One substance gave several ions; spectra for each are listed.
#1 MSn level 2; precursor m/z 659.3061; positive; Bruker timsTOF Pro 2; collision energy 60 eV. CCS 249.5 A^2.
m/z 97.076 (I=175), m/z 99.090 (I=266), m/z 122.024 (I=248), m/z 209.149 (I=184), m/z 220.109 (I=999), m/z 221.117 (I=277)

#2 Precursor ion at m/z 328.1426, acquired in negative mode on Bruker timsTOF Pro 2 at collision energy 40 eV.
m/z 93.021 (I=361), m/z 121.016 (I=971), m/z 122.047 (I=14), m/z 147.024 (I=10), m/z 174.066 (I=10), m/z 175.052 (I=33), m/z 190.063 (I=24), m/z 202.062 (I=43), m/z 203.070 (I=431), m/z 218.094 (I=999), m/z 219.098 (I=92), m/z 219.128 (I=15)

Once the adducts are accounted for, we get 329.1494 from 659.3061 as [2M+H]+, 329.1499 from 328.1426 as [M-H]-.
Question: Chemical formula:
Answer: C16H19N5O3
Question: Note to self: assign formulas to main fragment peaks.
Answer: from the [M-H]- precursor, 218.094 C11H12N3O2-; 202.062 C10H8N3O2-; 175.052 C9H7N2O2-
Question: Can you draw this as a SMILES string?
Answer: CN1CCN(C(=O)c2ccc(O)nc2)CC1c1nc(C2CC2)no1
